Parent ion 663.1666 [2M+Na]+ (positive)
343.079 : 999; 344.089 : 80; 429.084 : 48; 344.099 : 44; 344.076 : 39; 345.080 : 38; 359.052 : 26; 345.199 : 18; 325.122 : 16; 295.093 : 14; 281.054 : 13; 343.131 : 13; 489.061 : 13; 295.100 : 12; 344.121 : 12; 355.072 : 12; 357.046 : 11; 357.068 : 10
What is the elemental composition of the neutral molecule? C17H17FO3S
MS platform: Bruker timsTOF Pro 2
CE: 20 eV
Collision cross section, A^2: 238.1
